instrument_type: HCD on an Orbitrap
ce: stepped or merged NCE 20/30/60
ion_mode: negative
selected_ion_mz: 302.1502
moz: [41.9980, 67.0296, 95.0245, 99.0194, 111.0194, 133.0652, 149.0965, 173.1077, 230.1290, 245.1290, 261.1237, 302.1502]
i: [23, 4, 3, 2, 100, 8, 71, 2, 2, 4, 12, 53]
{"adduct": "[M-H]-", "formula": "C16H21N3O3", "fragments": "149.0965 C10H13O-, 111.0194 C4H3N2O2-, 41.9980 CNO-", "name": "2-(4-tert-butylphenoxy)-N-(4-methyl-1,2,5-oxadiazol-3-yl)propanamide", "smiles": "Cc1nonc1NC(=O)C(C)Oc1ccc(C(C)(C)C)cc1"}
